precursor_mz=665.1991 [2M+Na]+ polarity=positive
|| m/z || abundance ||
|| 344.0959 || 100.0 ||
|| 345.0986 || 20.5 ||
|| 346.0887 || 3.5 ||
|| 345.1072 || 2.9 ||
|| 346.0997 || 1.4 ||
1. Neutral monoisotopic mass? 321.1060
2. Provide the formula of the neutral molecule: C14H16FN5OS
3. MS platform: Bruker timsTOF Pro 2
4. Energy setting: 20 eV
5. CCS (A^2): 246.4
